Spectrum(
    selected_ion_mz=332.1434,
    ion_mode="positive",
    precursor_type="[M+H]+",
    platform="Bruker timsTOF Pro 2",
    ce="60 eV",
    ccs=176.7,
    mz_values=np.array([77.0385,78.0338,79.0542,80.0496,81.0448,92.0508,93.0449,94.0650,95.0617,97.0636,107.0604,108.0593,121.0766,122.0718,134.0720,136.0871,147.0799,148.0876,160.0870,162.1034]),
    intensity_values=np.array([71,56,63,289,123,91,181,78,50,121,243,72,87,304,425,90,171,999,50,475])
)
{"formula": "C17H21N3O2S", "smiles": "Cc1ccc(S(=O)(=O)Cc2nnc(C3CC3)n2C2CC2)c(C)c1"}
